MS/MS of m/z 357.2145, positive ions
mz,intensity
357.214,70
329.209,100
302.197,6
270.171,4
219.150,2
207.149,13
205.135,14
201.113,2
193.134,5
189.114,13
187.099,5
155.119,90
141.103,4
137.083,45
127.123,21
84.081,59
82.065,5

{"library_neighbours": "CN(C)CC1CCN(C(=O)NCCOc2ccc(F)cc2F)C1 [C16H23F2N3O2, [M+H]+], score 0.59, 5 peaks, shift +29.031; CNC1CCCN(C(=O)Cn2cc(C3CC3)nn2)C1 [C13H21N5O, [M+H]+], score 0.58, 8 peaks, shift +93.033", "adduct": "[M+H]+", "neutral_mass": "356.2073", "formula": "C17H24N8O", "fragments": "155.119 C8H15N2O+; 127.123 C7H15N2+; 84.081 C5H10N+", "diagnostic_ions": "84.081 = tetrahydropyridinium (piperidine type)", "smiles": "CN1CCCC(N2CC3CN(c4nccn5nnnc45)CC3(C)C2)C1=O", "instrument": "Bruker timsTOF Pro 2", "collision_energy": "20 eV", "ccs": "180.0"}
